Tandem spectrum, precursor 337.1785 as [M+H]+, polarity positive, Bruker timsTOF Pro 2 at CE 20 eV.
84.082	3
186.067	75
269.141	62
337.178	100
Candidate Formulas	C20H26F2S (-3.3 ppm), C18H20N6O (+4.1 ppm), C13H26FN4O3P (-4.3 ppm), C9H23F3N6O4 (-6.1 ppm), C16H30Cl2N2O (-6.8 ppm); 37 CHNOPSFCl formulas within 10 ppm
Formula	C18H20N6O
Fragments	269.141 C15H17N4O+, 186.067 C10H8N3O+, 84.082 C5H10N+
Diagnostic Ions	84.082 = tetrahydropyridinium (piperidine type)
Smiles	Cc1cc(C(=O)N2CCCC(n3cccn3)C2)ccc1-n1cncn1
Name	1-[3-methyl-4-(1H-1,2,4-triazol-1-yl)benzoyl]-3-(1H-pyrazol-1-yl)piperidine
